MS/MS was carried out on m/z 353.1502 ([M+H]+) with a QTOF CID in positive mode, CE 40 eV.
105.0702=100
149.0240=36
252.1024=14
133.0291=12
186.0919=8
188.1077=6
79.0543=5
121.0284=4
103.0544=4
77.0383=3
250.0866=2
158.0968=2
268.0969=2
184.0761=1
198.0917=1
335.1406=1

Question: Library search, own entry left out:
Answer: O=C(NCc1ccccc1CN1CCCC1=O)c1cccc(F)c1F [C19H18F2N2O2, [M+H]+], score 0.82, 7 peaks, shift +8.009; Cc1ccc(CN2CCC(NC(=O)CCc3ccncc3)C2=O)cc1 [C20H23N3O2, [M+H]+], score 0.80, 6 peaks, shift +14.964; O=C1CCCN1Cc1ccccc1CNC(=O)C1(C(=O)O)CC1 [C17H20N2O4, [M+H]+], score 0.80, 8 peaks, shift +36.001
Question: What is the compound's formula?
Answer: C20H20N2O4
Question: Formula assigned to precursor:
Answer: C20H21N2O4+
Question: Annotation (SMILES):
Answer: O=C(O)c1cccc(C(=O)NCc2cccc(CN3CCCC3=O)c2)c1
